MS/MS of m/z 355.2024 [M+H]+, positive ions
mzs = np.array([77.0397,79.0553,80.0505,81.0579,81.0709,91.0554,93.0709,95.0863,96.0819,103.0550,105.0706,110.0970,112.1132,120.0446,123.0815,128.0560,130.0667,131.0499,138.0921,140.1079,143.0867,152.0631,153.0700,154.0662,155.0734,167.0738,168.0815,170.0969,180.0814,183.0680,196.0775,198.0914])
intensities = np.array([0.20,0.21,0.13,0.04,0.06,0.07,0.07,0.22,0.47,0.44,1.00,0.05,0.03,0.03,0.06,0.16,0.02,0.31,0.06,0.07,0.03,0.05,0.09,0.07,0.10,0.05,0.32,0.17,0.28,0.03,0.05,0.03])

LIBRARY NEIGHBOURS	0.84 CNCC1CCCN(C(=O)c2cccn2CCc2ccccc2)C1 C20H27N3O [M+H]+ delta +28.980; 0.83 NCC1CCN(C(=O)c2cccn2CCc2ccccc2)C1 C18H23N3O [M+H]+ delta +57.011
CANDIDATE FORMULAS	C21H26N2O3 (+2.2 ppm), C13H31ClN6OS (-4.9 ppm), C18H28ClFN4 (-10.0 ppm); 44 CHNOPSFCl formulas within 10 ppm
FORMULA	C21H26N2O3
FRAGMENTS	180.0814 C13H10N+; 168.0815 C12H10N+; 105.0706 C8H9+; 103.0550 C8H7+; 96.0819 C6H10N+
NAME	3-{1-[1-(2-phenylethyl)-1H-pyrrole-2-carbonyl]piperidin-3-yl}propanoic acid
SMILES	O=C(O)CCC1CCCN(C(=O)c2cccn2CCc2ccccc2)C1
INSTRUMENT	Bruker timsTOF Pro 2
COLLISION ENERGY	60 eV
CCS	180.7
